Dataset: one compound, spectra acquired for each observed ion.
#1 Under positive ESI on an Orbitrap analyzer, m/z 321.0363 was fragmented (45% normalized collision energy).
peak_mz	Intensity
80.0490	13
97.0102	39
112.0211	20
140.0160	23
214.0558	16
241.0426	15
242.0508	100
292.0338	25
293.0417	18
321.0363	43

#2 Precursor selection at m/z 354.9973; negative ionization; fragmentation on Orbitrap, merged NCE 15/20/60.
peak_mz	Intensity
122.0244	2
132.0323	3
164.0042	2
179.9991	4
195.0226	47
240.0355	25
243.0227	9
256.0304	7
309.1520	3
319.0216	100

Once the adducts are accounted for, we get 320.0290 from 321.0363 as [M+H]+; 320.0279 from 354.9973 as [M+Cl]-.
Empirical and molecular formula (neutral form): C14H12N2O3S2. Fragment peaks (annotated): from the [M+Cl]- precursor, 319.0216 C14H11N2O3S2-, 240.0355 C13H8N2OS-. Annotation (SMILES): CS(=O)(=O)c1ccc(Nc2nc(-c3ccoc3)cs2)cc1.
